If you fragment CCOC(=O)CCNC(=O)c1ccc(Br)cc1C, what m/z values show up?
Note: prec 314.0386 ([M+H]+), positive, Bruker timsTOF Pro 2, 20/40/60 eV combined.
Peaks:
tall [>30%]: [168.965 [C7H6Br+], 196.961 [C8H6BrO+]]
medium [5-30%]: [89.040 [C7H5+], 90.047 [C7H6+], 267.997 [C11H11BrNO2+]]
CCS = 164.8
